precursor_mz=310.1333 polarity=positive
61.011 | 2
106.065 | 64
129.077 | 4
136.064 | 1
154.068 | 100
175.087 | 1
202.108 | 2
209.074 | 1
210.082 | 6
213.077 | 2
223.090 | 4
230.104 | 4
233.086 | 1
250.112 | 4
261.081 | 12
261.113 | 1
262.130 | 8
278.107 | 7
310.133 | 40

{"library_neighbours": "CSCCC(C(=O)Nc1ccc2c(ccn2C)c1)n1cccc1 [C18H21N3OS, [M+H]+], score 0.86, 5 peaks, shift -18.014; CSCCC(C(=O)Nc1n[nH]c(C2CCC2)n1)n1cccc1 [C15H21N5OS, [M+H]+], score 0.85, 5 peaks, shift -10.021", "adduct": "[M+H]+", "candidate_formulas": "C13H25ClNO3P (-0.1 ppm), C13H19N5O2S (+0.3 ppm), C11H21FN3O4P (+2.1 ppm); 15 CHNOPSFCl formulas within 5 ppm", "formula": "C13H19N5O2S", "fragments": "278.107 C12H16N5OS+, 262.130 C12H16N5O2+, 261.081 C12H13N4OS+, 154.068 C8H12NS+, 106.065 C7H8N+", "smiles": "C(CC(C(=O)Nc1n[nH]c(COC)n1)n1cccc1)SC", "instrument": "Orbitrap ID-X", "collision_energy": "15% (normalized)"}
